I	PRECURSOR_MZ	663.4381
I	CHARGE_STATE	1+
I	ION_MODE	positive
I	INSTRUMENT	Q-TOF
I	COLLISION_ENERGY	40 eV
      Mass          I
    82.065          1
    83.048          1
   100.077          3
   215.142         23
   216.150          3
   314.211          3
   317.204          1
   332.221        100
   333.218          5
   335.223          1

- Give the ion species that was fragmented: [2M+H]+
- Uncharged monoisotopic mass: 331.2147
- Formula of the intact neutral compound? C20H29NO3
- Identify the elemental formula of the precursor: C40H59N2O6+
- Structure, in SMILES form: CC1(C)CCC(C)(C)c2cc(C(=O)NCC3(O)CCOC3)ccc21
